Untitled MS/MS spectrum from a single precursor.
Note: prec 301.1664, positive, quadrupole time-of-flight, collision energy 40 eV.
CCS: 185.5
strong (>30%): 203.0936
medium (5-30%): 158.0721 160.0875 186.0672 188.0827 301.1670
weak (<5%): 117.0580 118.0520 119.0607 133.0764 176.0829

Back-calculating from [M+H]+, 301.1664 - 1.0073 yields a neutral mass of 300.1591 Da.
Within 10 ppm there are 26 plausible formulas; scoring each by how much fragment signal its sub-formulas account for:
C16H20N4O2 +1.7 ppm, 100%
C14H25N2O3P -3.9 ppm, 100%
C15H25ClN2O2 -4.4 ppm, 96%
C14H19F3N4 +9.8 ppm, 92%
Equal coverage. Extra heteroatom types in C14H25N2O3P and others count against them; C16H20N4O2 stands (+1.7 ppm, RDBE 9).
With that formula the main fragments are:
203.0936 C10H11N4O+, loss of C6H10O
188.0827 C10H10N3O+, loss of C6H11NO
186.0672 C10H8N3O+, loss of C6H13NO
160.0875 C9H10N3+, loss of C7H11NO2
158.0721 C9H8N3+, loss of C7H13NO2
Structural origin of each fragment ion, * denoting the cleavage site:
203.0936 *NC(=O)c1cncc(-c2cnn(C)c2)c1
188.0827 *C(=O)c1cncc(-c2cnn(C)c2)c1
186.0672 *C(=O)c1cncc(-c2cnn(C)c2)c1
160.0875 *c1cncc(-c2cnn(C)c2)c1
Identified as OC1CCC(NC(=O)c2cncc(-c3cnn(C)c3)c2)CC1 (molecular formula C16H20N4O2).
